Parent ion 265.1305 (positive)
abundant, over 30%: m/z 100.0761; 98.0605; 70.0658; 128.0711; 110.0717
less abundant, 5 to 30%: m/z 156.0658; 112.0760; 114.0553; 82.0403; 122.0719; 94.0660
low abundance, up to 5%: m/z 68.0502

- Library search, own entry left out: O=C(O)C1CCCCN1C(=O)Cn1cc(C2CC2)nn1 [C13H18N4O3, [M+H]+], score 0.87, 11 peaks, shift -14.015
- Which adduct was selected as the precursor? [M+H]+
- Based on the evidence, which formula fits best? C12H16N4O3
- Fragment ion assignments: 156.0658 C7H10NO3+, 128.0711 C6H10NO2+, 114.0553 C5H8NO2+, 112.0760 C6H10NO+, 110.0717 C5H8N3+, 100.0761 C5H10NO+, 98.0605 C5H8NO+, 70.0658 C4H8N+
- What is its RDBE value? 7
- Key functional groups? carboxylic acid; amide; pyrrolidine
- What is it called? (2R)-1-[2-(4-cyclopropyl-1H-1,2,3-triazol-1-yl)acetyl]pyrrolidine-2-carboxylic acid
- Deduced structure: O=C(Cn1cc(C2CC2)nn1)N1CCCC1C(=O)O
- Which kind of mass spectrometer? Bruker timsTOF Pro 2
- Energy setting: 40 eV
